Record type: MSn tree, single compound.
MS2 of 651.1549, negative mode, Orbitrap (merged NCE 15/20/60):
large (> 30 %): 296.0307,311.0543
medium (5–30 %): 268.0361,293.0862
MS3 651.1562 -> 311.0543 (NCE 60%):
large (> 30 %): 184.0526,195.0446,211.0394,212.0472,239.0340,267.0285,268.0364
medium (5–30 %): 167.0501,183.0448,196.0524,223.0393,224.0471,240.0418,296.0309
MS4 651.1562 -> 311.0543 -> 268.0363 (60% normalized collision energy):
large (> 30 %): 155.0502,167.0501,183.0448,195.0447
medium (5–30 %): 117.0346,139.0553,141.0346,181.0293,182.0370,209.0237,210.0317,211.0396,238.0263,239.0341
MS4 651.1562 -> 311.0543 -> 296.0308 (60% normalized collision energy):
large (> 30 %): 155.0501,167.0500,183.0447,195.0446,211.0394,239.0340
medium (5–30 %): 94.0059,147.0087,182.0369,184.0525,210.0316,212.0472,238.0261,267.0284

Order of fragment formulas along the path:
C29H31O17- -(C12H20O11)-> C17H11O6- -(C2H3O)-> C15H8O5-
C29H31O17- -(C12H20O11)-> C17H11O6- -(CH3)-> C16H8O6-
1. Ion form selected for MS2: [M+HCOO]-
2. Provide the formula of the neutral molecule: C28H30O15
3. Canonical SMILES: COc1cc2c(=O)c(-c3ccc4c(c3)OCO4)coc2cc1OC1OC(COC2OCC(O)(CO)C2O)C(O)C(O)C1O
